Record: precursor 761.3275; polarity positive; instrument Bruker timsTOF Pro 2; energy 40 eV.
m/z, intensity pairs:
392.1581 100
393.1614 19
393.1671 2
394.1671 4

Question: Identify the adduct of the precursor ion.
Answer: [2M+Na]+
Question: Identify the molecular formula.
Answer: C20H23N3O4
Question: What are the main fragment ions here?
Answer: 392.1581 C20H23N3NaO4+
